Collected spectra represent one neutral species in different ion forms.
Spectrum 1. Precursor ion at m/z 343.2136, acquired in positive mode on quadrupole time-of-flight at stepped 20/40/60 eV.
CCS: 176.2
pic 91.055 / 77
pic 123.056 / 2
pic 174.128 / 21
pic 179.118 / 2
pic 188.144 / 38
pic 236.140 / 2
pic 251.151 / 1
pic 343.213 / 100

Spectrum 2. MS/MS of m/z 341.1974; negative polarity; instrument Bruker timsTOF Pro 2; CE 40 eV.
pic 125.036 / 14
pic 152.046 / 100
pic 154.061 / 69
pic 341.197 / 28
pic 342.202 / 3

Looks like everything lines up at 342.2063 from 343.2136 as [M+H]+, 342.2047 from 341.1974 as [M-H]- neutral.
Chemical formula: C19H26N4O2. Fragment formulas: from the [M-H]- precursor, 154.061 C6H8N3O2-, 152.046 C6H6N3O2-, 125.036 C5H5N2O2-. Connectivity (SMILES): CN(CC1CCCCN1Cc1ccccc1)c1cc(=O)n(C)c(=O)[nH]1.
